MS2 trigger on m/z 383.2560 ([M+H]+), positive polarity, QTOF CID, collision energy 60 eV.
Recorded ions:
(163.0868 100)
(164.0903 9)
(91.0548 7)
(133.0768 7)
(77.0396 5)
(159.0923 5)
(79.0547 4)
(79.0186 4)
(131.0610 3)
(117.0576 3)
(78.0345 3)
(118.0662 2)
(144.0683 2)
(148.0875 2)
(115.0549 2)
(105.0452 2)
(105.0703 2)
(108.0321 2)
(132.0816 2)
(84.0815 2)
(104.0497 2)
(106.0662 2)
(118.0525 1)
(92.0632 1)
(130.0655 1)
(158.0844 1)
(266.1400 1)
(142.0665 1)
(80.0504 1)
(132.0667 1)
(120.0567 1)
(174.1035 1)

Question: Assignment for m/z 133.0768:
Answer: C8H9N2+
Question: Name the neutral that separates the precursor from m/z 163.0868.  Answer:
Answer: C12H20N4
Question: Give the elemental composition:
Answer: C21H30N6O
Question: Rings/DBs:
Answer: 10
Question: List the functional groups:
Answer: amide, tertiary amine, pyridine, piperidine, pyrazole
Question: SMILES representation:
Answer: CC1CCCc2cc(C(=O)Nc3ccc(N4CCC(N(C)C)CC4)cn3)nn21
Question: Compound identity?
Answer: N-{5-[4-(dimethylamino)piperidin-1-yl]pyridin-2-yl}-7-methyl-4H,5H,6H,7H-pyrazolo[1,5-a]pyridine-2-carboxamide
